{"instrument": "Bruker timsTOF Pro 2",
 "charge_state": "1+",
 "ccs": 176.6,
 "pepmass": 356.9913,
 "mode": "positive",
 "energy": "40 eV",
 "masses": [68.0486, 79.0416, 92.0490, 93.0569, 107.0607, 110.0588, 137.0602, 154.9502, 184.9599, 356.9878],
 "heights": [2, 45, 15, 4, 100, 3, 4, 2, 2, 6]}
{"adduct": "[M+H]+", "neutral_mass": "355.9830", "precursor_ion": "C13H14BrN2O3S+", "fragments": "107.0607 C6H7N2+, 92.0490 C6H6N+, 79.0416 C5H5N+", "formula": "C13H13BrN2O3S", "rdbe": "8", "groups": "methoxy; sulfonamide; benzene ring; pyridine; aryl bromide", "smiles": "COc1cc(S(=O)(=O)NCc2cccnc2)ccc1Br"}
